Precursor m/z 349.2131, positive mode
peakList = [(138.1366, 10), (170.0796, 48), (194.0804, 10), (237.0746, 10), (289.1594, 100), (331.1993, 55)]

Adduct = [M+H]+
Candidate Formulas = C19H28N2O4 (+2.6 ppm), C13H29N6O3P (+5.6 ppm), C19H29ClN4 (-6.5 ppm); 31 CHNOPSFCl formulas within 10 ppm
Formula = C19H28N2O4
Neutral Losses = H2O (water) to 331.1993
Smiles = CC1CC(C(=O)O)CN(C(=O)NCCc2ccc(OC(C)C)cc2)C1
Instrument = Bruker timsTOF Pro 2
Collision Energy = stepped 20/40/60 eV
Ccs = 269.0
